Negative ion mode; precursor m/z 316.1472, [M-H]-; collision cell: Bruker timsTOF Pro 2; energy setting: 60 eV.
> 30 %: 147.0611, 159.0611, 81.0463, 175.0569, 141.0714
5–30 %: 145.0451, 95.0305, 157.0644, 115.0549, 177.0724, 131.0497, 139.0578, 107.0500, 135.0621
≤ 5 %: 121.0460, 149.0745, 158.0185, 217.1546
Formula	C17H20FN3O2
Groups	amide, benzene ring, pyrazole, aryl fluoride
Smiles	Cn1nccc1C(=O)NCC1(c2ccc(F)cc2)CCOCC1
